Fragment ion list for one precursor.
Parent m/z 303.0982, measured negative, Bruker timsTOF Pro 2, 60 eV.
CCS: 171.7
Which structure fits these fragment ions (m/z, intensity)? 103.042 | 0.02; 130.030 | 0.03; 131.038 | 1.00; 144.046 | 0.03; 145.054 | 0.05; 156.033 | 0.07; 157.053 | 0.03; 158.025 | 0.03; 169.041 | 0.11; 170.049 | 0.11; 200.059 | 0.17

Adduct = [M-H]-
Neutral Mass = 304.1059
Precursor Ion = C15H15N2O5-
Fragments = 170.049 C10H6N2O-, 169.041 C10H5N2O-, 158.025 C9H4NO2-, 157.053 C10H7NO-, 156.033 C9H4N2O-, 145.054 C9H7NO-, 144.046 C9H6NO-, 131.038 C8H5NO-
Formula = C15H16N2O5
Rdbe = 9
Groups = carboxylic acid; amide; methoxy; benzene ring; indole; morpholine
Smiles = COc1ccc2[nH]c(C(=O)N3CCOC(C(=O)O)C3)cc2c1
